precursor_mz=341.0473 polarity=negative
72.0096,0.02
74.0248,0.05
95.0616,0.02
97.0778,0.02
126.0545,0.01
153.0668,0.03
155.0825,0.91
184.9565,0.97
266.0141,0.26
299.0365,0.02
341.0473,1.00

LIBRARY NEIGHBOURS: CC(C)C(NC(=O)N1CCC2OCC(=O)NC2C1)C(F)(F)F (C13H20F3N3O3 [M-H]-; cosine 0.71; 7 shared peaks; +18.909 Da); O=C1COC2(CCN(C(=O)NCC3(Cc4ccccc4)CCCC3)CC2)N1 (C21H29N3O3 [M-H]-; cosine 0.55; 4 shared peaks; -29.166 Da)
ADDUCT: [M-H]-
CANDIDATE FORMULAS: C7H15F4N4O3PS (+2.1 ppm), C15H16Cl2N2O3 (+2.3 ppm), C20H11N2O2P (-3.6 ppm), C18H12ClFN2O2 (-7.5 ppm), C7H12F5N4O4P (+8.6 ppm); 127 CHNOPSFCl formulas within 10 ppm
FORMULA: C15H16Cl2N2O3
FRAGMENTS: 266.0141 C13H10Cl2NO-; 184.9565 C8H3Cl2O-; 155.0825 C7H11N2O2-; 74.0248 C2H4NO2-
NAME: 6-[2-(3,4-dichlorophenyl)acetyl]-octahydro-2H-pyrido[4,3-b][1,4]oxazin-3-one
SMILES: O=C1COC2CCN(C(=O)Cc3ccc(Cl)c(Cl)c3)CC2N1
INSTRUMENT: Bruker timsTOF Pro 2
COLLISION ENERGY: 20/40/60 eV combined
CCS: 179.7
